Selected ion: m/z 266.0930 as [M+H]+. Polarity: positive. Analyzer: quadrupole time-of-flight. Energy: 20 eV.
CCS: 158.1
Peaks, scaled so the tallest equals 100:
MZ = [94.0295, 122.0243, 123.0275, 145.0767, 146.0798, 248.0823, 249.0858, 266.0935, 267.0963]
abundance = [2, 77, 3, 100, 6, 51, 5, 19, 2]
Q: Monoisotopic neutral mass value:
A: 265.0851
Q: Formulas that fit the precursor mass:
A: C15H11N3O2 (+2.3 ppm), C14H16ClNO2 (-4.7 ppm), C10H12ClN7 (+5.5 ppm), C8H16FN5S2 (+9.8 ppm); 22 CHNOPSFCl formulas within 10 ppm
Q: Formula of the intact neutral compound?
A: C15H11N3O2
Q: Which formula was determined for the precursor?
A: C15H12N3O2+
Q: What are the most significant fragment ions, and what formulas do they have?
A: 248.0823 C15H10N3O+, 145.0767 C9H9N2+, 122.0243 C6H4NO2+
Q: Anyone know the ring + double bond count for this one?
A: 12
Q: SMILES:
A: O=C(Nc1cccc2cccnc12)c1ccc(=O)[nH]c1
Q: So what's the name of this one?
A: 6-oxo-N-(quinolin-8-yl)-1,6-dihydropyridine-3-carboxamide
